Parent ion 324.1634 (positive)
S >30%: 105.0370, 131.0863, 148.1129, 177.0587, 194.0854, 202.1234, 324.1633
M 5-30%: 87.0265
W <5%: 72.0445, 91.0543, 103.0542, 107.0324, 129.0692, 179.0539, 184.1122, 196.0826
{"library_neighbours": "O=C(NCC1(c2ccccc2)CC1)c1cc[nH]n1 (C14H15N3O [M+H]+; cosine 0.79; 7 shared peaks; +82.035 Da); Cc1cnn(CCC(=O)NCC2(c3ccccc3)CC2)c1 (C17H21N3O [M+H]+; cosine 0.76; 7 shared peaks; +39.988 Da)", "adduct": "[M+H]+", "formula": "C17H25NO3S", "fragments": "177.0587 C7H13O3S+; 148.1129 C10H14N+; 131.0863 C10H11+", "groups": "amide; sulfone; benzene ring", "smiles": "C(C)(C)CS(=O)(=O)CCC(=O)NCC1(c2ccccc2)CC1", "instrument": "Bruker timsTOF Pro 2", "collision_energy": "20 eV", "ccs": "179.4"}
